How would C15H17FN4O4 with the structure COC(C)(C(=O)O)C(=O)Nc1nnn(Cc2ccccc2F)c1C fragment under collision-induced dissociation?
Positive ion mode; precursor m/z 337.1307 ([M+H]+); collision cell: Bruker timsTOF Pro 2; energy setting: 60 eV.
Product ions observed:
83.0296, 16; 89.0392, 2;
109.0452, 100 <C7H6F+>
